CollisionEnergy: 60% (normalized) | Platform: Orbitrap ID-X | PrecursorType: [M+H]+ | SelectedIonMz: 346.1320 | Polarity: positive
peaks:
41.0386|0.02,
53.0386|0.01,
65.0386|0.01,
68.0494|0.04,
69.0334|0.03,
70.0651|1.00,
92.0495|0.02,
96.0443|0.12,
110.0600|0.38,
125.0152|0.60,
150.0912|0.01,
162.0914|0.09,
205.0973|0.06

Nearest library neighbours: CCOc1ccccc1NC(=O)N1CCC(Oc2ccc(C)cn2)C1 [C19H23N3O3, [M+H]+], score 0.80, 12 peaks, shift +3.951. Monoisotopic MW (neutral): 345.1244. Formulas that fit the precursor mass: C18H20ClN3O2 (+0.9 ppm), C16H16FN5O3 (+2.9 ppm), C16H19N5O2S (-3.5 ppm); 30 CHNOPSFCl formulas within 5 ppm. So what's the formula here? C18H20ClN3O2. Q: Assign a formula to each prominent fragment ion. 205.0973 C11H13N2O2+, 162.0914 C10H12NO+, 125.0152 C7H6Cl+, 110.0600 C6H8NO+, 96.0443 C5H6NO+, 70.0651 C4H8N+, 68.0494 C4H6N+. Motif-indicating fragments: 125.0152 = chlorobenzyl; 70.0651 = pyrrolinium (proline/pyrrolidine immonium). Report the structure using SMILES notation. c1nc(OC2CCN(C(=O)NCc3ccc(Cl)cc3)C2)ccc1C.
